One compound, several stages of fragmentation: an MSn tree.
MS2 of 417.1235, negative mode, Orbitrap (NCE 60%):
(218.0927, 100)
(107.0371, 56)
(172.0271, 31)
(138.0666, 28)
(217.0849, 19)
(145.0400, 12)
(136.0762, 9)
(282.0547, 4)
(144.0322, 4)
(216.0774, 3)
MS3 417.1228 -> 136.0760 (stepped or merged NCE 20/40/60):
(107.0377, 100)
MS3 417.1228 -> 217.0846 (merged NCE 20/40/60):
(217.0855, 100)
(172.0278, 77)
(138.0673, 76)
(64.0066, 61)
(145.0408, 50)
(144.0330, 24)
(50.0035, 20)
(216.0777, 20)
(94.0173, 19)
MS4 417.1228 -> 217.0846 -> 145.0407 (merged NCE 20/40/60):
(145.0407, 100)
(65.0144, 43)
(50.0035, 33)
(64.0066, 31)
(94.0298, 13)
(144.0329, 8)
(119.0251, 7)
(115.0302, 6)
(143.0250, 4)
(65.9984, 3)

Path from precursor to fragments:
C19H21N4O5S- -(C11H11N3O4S)-> C8H10NO-
Adduct: [M-H]-. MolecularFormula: C19H22N4O5S. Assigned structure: O(CC)c1ccc(NS(=O)(=O)c2cc(-c3[nH]ncc3C(=O)N(C)C)oc2C)cc1. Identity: 5-{4-[(4-ETHOXYPHENYL)SULFAMOYL]-5-METHYLFURAN-2-YL}-N,N-DIMETHYL-1H-PYRAZOLE-4-CARBOXAMIDE.
